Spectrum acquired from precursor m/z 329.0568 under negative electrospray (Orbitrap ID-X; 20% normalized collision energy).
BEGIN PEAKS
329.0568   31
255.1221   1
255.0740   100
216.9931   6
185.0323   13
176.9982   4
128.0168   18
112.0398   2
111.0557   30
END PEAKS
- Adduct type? [M-H]-
- What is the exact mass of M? 330.0650
- Formula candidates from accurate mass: C19H10N2O4 (+0.1 ppm), C13H24Cl2OS2 (-1.5 ppm), C14H13F3N2O2S (-2.7 ppm), C22H9F3 (-4.7 ppm), C17H15O5P (-4.9 ppm); 50 CHNOPSFCl formulas within 5 ppm
- What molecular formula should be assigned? C14H13F3N2O2S
- Equivalents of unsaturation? 8
- Molecular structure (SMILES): Cc1nc(SCC(=O)Nc2cccc(C(F)(F)F)c2)oc1C
